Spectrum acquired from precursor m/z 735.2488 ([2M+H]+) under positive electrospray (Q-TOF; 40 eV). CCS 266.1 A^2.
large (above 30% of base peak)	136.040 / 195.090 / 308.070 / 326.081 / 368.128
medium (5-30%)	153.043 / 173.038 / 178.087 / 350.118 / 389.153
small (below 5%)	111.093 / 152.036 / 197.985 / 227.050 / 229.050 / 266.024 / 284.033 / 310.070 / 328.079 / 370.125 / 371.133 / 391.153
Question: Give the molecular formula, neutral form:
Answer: C16H21N3O5S
Question: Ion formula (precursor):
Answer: C32H43N6O10S2+
Question: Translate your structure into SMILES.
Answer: O(c1ccc(C(=O)O)cc1NS(=O)(=O)c1cnn(C(C)C)c1)C(C)C
